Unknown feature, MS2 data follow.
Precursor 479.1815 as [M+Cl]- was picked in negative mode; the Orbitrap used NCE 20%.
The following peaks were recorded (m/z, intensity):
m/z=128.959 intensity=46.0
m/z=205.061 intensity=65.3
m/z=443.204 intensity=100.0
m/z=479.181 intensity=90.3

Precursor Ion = C21H28ClN6O5-
Neutral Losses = ClH (hydrogen chloride) to 443.204
Formula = C21H28N6O5
Rdbe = 11
Smiles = CCC(NC(=O)Nc1cnn(CC(=O)N2CC(C)OC(C)C2)c1)c1cccc([N+](=O)[O-])c1
